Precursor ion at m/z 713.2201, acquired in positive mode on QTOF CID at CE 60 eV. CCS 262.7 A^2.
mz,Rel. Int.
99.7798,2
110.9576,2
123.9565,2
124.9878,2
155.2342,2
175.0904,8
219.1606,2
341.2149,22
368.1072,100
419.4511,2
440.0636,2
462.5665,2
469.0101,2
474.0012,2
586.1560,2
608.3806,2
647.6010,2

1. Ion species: [2M+Na]+
2. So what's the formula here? C17H19N3O3S
3. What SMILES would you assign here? NC(=O)C1(CNC(=O)c2cnc(-c3ccccc3)s2)CCOCC1
